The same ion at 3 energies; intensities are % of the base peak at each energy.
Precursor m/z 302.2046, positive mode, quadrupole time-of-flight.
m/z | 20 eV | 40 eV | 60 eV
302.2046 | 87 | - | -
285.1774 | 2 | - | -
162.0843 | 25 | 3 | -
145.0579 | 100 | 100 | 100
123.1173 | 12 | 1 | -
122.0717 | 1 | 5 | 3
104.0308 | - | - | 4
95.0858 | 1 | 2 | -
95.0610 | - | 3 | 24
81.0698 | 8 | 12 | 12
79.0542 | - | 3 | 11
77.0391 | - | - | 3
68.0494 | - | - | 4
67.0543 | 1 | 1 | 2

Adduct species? [M+H]+. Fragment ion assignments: 162.0843 C6H10F2N3+; 145.0579 C6H7F2N2+; 123.1173 C9H15+; 81.0698 C6H9+; 79.0542 C6H7+. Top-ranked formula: C15H25F2N3O. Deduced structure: CC(C)C(NCc1cn(C)nc1C(F)F)C1(CO)CCC1.
